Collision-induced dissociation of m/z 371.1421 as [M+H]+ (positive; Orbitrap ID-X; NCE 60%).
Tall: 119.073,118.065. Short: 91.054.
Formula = C20H22N2O3S
Precursor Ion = C20H23N2O3S+
Fragments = 119.073 C8H9N+; 118.065 C8H8N+
Diagnostic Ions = 91.054 = benzyl/tropylium
Smiles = c1c(S(=O)(=O)N2CCc3ccccc32)ccc2c1CCN(C(C)=O)CC2
